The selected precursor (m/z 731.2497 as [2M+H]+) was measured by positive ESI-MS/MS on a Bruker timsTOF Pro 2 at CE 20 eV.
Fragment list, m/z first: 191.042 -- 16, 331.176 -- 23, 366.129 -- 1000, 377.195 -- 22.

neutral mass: 365.1212
formula: C15H14F3N7O
rdbe: 11
